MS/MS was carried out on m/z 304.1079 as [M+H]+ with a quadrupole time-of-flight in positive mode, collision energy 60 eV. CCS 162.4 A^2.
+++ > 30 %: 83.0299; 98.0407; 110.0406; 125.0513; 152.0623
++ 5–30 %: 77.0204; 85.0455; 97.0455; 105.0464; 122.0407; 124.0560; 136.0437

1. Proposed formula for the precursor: C13H14F4N3O+
2. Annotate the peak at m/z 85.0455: C5H6F+
3. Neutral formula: C13H13F4N3O
4. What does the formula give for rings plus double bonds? 7
5. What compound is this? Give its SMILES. CC(C)(CC(=O)Nc1n[nH]c2cc(F)ccc12)C(F)(F)F
